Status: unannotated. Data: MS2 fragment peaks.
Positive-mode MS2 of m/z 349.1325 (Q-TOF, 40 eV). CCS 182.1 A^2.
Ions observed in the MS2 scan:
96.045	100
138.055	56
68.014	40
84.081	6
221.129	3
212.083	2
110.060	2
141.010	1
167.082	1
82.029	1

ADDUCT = [M+H]+
FORMULA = C18H21ClN2O3
SMILES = c1(OC2CCN(C(=O)c3c(CC)noc3C)CC2)ccccc1Cl
